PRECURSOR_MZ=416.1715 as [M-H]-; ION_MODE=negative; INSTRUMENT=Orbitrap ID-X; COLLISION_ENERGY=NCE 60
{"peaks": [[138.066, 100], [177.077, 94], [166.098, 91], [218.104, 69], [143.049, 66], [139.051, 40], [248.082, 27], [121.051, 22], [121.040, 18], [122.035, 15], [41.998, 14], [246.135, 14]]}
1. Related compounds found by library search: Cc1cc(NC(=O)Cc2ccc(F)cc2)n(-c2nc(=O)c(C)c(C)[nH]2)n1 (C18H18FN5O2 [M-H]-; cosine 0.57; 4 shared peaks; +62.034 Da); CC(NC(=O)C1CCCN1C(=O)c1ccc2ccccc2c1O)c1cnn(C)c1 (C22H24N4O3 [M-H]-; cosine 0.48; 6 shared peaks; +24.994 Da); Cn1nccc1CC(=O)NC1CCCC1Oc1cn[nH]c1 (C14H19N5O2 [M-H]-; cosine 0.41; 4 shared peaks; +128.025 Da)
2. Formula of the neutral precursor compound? C23H23N5O3
3. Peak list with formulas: 218.104 C10H12N5O-, 177.077 C8H9N4O-, 143.049 C10H7O-
4. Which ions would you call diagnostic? 41.998 = cyanate
5. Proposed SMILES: c1(-n2nc(C)cc2NC(=O)c2c(OCC)ccc3ccccc23)nc(=O)cc(CC)[nH]1
